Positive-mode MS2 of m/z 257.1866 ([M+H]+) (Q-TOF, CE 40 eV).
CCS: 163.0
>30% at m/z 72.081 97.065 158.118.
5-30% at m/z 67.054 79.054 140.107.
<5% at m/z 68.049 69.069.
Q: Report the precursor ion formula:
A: C13H25N2O3+
Q: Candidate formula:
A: C13H24N2O3
Q: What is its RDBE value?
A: 3
Q: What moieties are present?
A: amide; primary amine; morpholine
Q: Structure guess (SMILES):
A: CC(C)C(N)C(=O)N1CCOC2(CCOCC2)C1
Q: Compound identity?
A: (2S)-2-amino-1-{1,9-dioxa-4-azaspiro[5.5]undecan-4-yl}-3-methylbutan-1-one
